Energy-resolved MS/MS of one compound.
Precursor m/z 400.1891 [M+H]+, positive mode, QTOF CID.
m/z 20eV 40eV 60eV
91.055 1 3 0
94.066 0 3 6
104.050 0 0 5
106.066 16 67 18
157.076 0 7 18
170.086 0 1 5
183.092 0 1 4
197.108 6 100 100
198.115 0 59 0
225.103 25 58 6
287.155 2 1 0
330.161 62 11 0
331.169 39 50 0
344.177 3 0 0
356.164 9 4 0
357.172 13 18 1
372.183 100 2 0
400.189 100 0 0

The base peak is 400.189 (C22H22N7O+) when the collision energy is low and 197.108 (C13H13N2+) when it is high.
Fragments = 330.161 C21H20N3O+; 225.103 C14H13N2O+; 198.115 C13H14N2+; 197.108 C13H13N2+; 157.076 C10H9N2+; 106.066 C7H8N+
Formula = C22H21N7O
Smiles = O=C(Nc1ccc(Cc2nnn[nH]2)cc1)C1CCn2c(cnc2-c2ccccc2)C1
Name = 3-phenyl-N-{4-[(1H-1,2,3,4-tetrazol-5-yl)methyl]phenyl}-5H,6H,7H,8H-imidazo[1,5-a]pyridine-7-carboxamide
